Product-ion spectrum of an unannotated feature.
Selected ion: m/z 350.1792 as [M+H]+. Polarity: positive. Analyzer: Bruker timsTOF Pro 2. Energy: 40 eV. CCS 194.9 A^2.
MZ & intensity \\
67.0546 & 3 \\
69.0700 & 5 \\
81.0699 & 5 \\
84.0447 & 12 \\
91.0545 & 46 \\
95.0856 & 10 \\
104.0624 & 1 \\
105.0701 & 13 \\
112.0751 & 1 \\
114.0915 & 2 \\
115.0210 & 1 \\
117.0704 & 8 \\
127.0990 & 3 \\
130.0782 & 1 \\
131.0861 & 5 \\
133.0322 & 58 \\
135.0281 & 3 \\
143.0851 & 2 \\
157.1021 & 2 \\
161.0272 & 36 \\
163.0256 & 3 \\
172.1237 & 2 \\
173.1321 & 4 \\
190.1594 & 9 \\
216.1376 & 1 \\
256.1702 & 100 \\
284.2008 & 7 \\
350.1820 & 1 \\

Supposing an [M+H]+ ion, M works out to 350.1792 - 1.0073 = 349.1719 Da.
Taking C19H27NO3S from the 39 candidates at 10 ppm (+2.2 ppm error, RDBE 7).
Major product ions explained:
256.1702 C17H22NO+, loss of C2H6O2S
190.1594 C13H20N+, loss of C6H8O3S
161.0272 C6H9O3S+, loss of C13H19N
133.0322 C5H9O2S+, loss of C14H19NO
117.0704 C9H9+, loss of C10H19NO3S
105.0701 C8H9+, loss of C11H19NO3S
95.0856 C7H11+, loss of C12H17NO3S
91.0545 C7H7+, loss of C12H21NO3S; benzyl/tropylium
84.0447 C4H6NO+, loss of C15H22O2S
Name: 2-(1,1-dioxo-1lambda6-thiolan-3-yl)-N-[(4-phenylcyclohexyl)methyl]acetamide; Formula: C19H27NO3S; SMILES: O=C(CC1CCS(=O)(=O)C1)NCC1CCC(c2ccccc2)CC1
